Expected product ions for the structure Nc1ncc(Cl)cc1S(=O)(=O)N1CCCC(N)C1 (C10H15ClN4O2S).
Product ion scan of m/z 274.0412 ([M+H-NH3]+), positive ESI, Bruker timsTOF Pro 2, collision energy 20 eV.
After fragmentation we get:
82.064|0.911 [C5H8N+]
84.082|1.000 [C5H10N+]
127.007|0.542 [C5H4ClN2+]
128.012|0.585
219.995|0.629 [C6H7ClN3O2S+]
Ion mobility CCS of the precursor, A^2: 153.8
